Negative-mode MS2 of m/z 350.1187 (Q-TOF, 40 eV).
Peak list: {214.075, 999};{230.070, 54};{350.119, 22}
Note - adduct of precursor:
[M-H]-
Which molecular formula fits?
C16H21N3O4S
Translate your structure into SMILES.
CCN(CC)S(=O)(=O)c1ccc2nc(O)cc(C(=O)N(C)C)c2c1
Exam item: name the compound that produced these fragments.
6-(diethylsulfamoyl)-2-hydroxy-N,N-dimethylquinoline-4-carboxamide
